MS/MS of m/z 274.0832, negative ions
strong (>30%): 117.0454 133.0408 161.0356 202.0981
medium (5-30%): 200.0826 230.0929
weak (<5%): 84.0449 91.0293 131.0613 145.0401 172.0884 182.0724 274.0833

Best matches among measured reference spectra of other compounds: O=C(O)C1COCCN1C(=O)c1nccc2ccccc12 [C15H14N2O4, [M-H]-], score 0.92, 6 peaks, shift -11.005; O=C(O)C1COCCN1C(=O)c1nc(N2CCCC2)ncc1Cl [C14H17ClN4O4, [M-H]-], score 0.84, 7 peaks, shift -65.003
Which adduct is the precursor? [M-H]-
Identify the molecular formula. C13H13N3O4
What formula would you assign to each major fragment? 161.0356 C8H5N2O2-; 133.0408 C7H5N2O-; 117.0454 C7H5N2-
DBE: 9
Structure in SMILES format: Cc1nc(C(=O)N2CCOCC2C(=O)O)ccc1C#N
Proper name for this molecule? 4-(5-cyano-6-methylpyridine-2-carbonyl)morpholine-3-carboxylic acid
MS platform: Bruker timsTOF Pro 2
Which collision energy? 20/40/60 eV combined
Collision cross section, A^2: 175.0
